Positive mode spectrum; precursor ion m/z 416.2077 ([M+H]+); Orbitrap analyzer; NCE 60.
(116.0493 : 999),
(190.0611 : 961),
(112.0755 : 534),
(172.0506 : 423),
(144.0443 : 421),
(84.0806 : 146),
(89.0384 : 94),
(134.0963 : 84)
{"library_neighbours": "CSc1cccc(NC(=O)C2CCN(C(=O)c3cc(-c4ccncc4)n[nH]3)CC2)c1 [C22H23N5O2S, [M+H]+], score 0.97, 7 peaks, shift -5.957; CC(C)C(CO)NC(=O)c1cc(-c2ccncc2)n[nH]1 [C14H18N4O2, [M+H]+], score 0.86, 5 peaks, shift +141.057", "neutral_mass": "415.2008", "formula": "C24H25N5O2", "groups": "amide; benzene ring; pyridine; piperidine; pyrazole", "smiles": "CC1Cc2ccccc2N1C(=O)C1CCN(C(=O)c2cc(-c3ccncc3)n[nH]2)CC1", "name": "2-METHYL-1-{1-[5-(PYRIDIN-4-YL)-1H-PYRAZOLE-3-CARBONYL]PIPERIDINE-4-CARBONYL}-2,3-DIHYDRO-1H-INDOLE"}
